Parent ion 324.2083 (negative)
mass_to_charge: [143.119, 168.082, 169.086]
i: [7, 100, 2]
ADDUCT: [M-H]-
CANDIDATE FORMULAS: C20H27N3O (+0.5 ppm), C14H29F2N3O3 (-6.5 ppm), C13H32N3O4P (+7.8 ppm), C15H33FNO3P (-8.1 ppm), C17H31N3OS (-9.9 ppm); 17 CHNOPSFCl formulas within 10 ppm
FORMULA: C20H27N3O
SMILES: CC(C)CNC(=O)C(C)N1CC=C(c2c[nH]c3ccccc23)CC1
INSTRUMENT: Bruker timsTOF Pro 2
COLLISION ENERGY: 40 eV
CCS: 190.0
